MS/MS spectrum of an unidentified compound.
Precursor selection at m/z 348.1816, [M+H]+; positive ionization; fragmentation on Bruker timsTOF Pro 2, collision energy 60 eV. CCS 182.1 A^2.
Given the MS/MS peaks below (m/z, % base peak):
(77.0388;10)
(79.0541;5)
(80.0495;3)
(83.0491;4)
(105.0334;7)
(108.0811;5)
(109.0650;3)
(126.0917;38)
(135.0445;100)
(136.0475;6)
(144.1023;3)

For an [M+H]+ ion, the uncharged species has mass 348.1816 - 1.0073 = 347.1743 Da.
Candidates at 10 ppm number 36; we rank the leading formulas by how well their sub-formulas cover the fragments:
C12H25N7O3S +1.1 ppm, 97%
C19H25NO5 +3.0 ppm, 97%
C17H22FN5O2 -4.1 ppm, 97%
C18H26N3O2P -5.6 ppm, 97%
Tie-break: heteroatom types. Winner C19H25NO5 (+3.0 ppm, RDBE 8); runner-up C12H25N7O3S needs more element kinds.
So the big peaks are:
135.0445 C8H7O2+, loss of C11H19NO3; methylenedioxybenzyl or methoxybenzoyl
126.0917 C7H12NO+, loss of C12H14O4
105.0334 C7H5O+, loss of C12H21NO4
79.0541 C6H7+, loss of C13H19NO5
77.0388 C6H5+, loss of C13H21NO5; phenyl
Each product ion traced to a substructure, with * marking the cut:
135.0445 *Cc1ccc2c(c1)OCO2
Everything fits C1C(CC(=O)OC(C)C)CCCN1C(=O)Cc1ccc2c(c1)OCO2, a C19H25NO5 molecule.
A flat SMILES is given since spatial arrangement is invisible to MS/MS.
